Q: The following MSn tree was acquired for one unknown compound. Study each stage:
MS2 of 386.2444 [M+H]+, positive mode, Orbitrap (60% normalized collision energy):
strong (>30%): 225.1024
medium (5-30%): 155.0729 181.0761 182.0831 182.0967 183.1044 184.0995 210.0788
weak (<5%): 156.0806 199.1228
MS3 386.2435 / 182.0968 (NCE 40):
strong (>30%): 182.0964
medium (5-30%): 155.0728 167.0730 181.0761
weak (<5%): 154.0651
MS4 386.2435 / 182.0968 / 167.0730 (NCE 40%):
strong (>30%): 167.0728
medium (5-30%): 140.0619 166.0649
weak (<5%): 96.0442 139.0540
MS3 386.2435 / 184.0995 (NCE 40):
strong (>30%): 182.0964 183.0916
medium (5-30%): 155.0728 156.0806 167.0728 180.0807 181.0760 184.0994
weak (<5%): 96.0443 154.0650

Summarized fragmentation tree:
C22H32N3O3+, minus C9H20N2O3 gives C13H12N+, minus CH3 gives C12H9N+
C22H32N3O3+, minus C10H20NO3 gives C12H12N2+
1. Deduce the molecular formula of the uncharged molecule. C22H31N3O3
2. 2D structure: CC(NC(=O)NC(CO)CC(O)C(C)(C)C)c1ccc(-c2ccncc2)cc1
